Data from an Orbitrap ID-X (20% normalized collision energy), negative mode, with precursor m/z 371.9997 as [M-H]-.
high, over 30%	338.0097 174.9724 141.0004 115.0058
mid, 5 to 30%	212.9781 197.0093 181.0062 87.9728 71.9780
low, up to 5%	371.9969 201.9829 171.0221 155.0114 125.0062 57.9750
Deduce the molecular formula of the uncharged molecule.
C12H12ClN5O3S2
Putative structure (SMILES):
Cn1ncc(Cl)c1C(=O)NC(=S)NNS(=O)(=O)c1ccccc1
